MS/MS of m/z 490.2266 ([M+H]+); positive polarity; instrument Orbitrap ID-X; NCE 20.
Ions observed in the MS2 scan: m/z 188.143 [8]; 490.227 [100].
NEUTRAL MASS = 489.2198
FORMULA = C27H31N5O2S
FRAGMENTS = 188.143 C13H18N+
RDBE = 15
SMILES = Cc1ccc(S(=O)(=O)n2ccc3c(N(C)C4CN(Cc5ccccc5)CCC4C)ncnc32)cc1
